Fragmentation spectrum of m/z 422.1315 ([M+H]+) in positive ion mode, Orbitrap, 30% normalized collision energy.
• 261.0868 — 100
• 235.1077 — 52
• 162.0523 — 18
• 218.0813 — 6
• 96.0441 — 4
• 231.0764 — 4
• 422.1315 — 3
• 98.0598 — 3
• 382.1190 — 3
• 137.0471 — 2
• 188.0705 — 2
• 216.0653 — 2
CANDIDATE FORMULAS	C17H25ClFN3O4S (+0.9 ppm), C20H18F3N3O4 (-1.7 ppm), C13H30Cl2N5O2PS (+1.7 ppm), C21H22F2NO4P (-2.9 ppm), C13H23F4N5O2S2 (+3.1 ppm); 94 CHNOPSFCl formulas within 5 ppm
FORMULA	C20H18F3N3O4
GROUPS	lactam, urea, benzene ring, trifluoromethyl
SMILES	O=C(NCC1CC(=O)N(c2ccc3c(c2)OCO3)C1)Nc1cccc(C(F)(F)F)c1
